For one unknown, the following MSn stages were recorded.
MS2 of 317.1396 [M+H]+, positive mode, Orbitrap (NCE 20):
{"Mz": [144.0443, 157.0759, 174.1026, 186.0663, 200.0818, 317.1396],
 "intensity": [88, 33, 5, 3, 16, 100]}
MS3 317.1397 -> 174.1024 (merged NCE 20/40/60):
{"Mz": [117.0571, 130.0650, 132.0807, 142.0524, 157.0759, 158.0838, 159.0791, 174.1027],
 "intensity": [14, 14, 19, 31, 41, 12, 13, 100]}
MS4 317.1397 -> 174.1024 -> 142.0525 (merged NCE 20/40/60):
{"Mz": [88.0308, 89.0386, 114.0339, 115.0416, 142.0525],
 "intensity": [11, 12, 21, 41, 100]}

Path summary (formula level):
C19H17N4O+ -(C9H5NO)-> C10H12N3+ -(CH6N)-> C9H6N2+
1. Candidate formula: C19H16N4O
2. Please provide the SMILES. Cn1cc(C=NNC(=O)c2cccc3cc[nH]c23)c2ccccc21
3. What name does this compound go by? 1h-indole-7-carboxylic acid,[(1-methyl-1h-indol-3-yl)methylene]hydrazide
